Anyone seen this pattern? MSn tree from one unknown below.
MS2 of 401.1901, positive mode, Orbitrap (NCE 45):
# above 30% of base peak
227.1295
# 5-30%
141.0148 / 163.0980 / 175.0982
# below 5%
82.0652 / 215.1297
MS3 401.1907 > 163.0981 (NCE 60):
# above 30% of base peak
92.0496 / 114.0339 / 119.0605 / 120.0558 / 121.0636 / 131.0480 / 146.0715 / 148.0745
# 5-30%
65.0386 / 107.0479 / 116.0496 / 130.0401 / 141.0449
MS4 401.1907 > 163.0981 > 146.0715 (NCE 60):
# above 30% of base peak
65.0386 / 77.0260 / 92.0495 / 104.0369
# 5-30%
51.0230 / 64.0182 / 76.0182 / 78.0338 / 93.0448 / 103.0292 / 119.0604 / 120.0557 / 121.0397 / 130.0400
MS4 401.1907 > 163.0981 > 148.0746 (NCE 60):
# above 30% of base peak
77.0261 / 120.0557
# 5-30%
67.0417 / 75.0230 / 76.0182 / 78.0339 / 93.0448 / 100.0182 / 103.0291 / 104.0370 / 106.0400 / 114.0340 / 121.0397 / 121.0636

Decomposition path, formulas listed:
C20H23F2N6O+ -(C12H12F2N2O)-> C8H11N4+ -(H3N)-> C8H8N3+
C20H23F2N6O+ -(C12H12F2N2O)-> C8H11N4+ -(CH3)-> C7H8N4+
1. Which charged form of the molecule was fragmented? [M+H]+
2. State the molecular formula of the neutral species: C20H22F2N6O
3. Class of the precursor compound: Benzenoids > Benzene and substituted derivatives > Benzoic acids and derivatives
4. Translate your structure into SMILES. CCc1c[nH]c2ncnc(N3CCC(N)(CNC(=O)c4ccc(F)cc4F)C3)c12
